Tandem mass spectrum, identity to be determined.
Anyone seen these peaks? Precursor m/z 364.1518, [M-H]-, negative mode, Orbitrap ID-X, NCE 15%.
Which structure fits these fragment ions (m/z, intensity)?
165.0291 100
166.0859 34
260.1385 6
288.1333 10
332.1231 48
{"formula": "C17H23N3O6", "smiles": "COC(=O)C(CC(C)C)NC(=O)CCNC(=O)c1ccc([N+](=O)[O-])cc1"}
